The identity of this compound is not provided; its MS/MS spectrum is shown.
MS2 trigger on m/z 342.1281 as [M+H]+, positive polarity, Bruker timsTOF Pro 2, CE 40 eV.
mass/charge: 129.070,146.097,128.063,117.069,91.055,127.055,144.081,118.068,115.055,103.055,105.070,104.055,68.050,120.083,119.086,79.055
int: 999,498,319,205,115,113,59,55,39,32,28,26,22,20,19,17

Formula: C18H19N3O2S
Smiles: Cc1cccc(S(=O)(=O)NC2CNCC2c2ccccc2)c1C#N
